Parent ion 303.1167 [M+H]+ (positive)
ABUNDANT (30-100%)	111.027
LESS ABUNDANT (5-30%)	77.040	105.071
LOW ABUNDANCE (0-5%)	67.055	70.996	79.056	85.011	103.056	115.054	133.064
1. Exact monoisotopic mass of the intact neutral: 302.1089
2. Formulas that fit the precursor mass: C10H17F3N2O5 (+1.5 ppm), C16H18N2O2S (+1.7 ppm), C13H19FN2O3S (-2.0 ppm), C17H19O3P (+7.4 ppm); 49 CHNOPSFCl formulas within 10 ppm
3. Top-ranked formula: C16H18N2O2S
4. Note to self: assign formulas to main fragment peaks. 111.027 C6H7S+; 105.071 C8H9+; 85.011 C4H5S+; 79.056 C6H7+; 77.040 C6H5+
5. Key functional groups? urea, benzene ring, thiophene
6. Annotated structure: Cc1ccsc1CNC(=O)NC1COc2ccccc2C1
7. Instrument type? Bruker timsTOF Pro 2
8. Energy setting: 60 eV
9. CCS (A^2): 247.4
